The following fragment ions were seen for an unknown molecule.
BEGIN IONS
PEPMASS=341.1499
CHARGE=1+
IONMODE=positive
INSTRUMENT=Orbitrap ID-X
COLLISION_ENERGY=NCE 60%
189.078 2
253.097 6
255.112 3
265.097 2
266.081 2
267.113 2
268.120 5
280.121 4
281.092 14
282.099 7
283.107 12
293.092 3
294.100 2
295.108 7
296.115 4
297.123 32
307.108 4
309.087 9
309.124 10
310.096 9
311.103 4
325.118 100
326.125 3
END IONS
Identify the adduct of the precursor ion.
[M+H]+
What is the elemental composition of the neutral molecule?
C19H20N2O4
Elucidated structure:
COc1cc(N)c(-c2ccc3cc(OC)c(OC)cc3n2)cc1OC
